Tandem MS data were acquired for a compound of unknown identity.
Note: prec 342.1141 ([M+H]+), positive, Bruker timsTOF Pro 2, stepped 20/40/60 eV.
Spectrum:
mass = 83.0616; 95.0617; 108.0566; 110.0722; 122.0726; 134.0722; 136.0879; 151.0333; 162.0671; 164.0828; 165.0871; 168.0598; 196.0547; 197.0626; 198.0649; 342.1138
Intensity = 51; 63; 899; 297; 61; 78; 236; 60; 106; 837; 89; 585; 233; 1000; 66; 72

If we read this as [M+H]+, the neutral should be 342.1141 - 1.0073 = 341.1068 Da.
formula_candidates=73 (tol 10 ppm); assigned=C15H15N7OS; error=+2.8 ppm; rdbe=12
Proposed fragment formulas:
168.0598 C7H10N3S+, loss of C8H6N4O
164.0828 C8H10N3O+, loss of C7H6N4S
136.0879 C7H10N3+, loss of C8H6N4OS
110.0722 C5H8N3+, loss of C10H8N4OS
108.0566 C5H6N3+, loss of C10H10N4OS
Rough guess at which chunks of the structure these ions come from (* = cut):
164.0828 *C1CCN(c2cnn(C)c2)C1=O
110.0722 *CN(*)c1cnn(C)c1
108.0566 *CN(*)c1cnn(C)c1
In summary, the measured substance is Cn1cc(N2CCC(Sc3nnnn3-c3ccccc3)C2=O)cn1, of composition C15H15N7OS.
